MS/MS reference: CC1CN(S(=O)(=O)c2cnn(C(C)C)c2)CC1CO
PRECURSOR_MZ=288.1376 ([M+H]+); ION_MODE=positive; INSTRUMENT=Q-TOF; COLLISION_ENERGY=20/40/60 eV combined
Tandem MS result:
67.0291(0.02) "C3H3N2+", 83.0240(0.11), 96.0811(0.09) "C6H10N+", 98.0966(0.08) "C6H12N+", 111.0920(0.07) "C6H11N2+", 114.0916(0.09) "C6H12NO+", 130.9914(1.00) "C3H3N2O2S+", 132.9874(0.05), 173.0386(0.74) "C6H9N2O2S+", 175.0372(0.05), 202.0655(0.03) "C7H12N3O2S+", 270.1276(0.24) "C12H20N3O2S+", 288.1380(0.50) "C12H22N3O3S+"
Ion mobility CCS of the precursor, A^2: 163.5
